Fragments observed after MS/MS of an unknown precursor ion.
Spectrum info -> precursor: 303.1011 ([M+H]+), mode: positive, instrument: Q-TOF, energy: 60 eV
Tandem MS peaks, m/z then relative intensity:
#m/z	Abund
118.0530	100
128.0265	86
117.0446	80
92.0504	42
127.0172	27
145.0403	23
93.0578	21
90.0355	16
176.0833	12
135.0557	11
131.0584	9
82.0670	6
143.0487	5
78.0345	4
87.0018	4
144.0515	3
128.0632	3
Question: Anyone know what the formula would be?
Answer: C15H15ClN4O
Question: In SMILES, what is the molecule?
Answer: CN(Cc1cc(Cl)cn1C)C(=O)c1ccc2[nH]cnc2c1
Question: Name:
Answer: N-[(4-chloro-1-methyl-1H-pyrrol-2-yl)methyl]-N-methyl-1H-1,3-benzodiazole-5-carboxamide
